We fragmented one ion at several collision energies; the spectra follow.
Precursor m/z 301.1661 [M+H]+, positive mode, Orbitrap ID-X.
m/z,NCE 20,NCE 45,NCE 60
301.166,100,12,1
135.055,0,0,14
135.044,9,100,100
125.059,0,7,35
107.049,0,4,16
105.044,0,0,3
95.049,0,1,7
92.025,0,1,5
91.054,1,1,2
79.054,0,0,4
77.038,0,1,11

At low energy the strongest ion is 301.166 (C16H21N4O2+), but at high energy 135.044 (C8H7O2+) outgrows it.
Fragments	135.044 C8H7O2+; 107.049 C7H7O+; 77.038 C6H5+
Formula	C16H20N4O2
Name	7-(3-METHOXYBENZOYL)-3-(PROPAN-2-YL)-5H,6H,7H,8H-[1,2,4]TRIAZOLO[4,3-A]PYRAZINE
Smiles	COc1cccc(C(=O)N2CCn3c(nnc3C(C)C)C2)c1
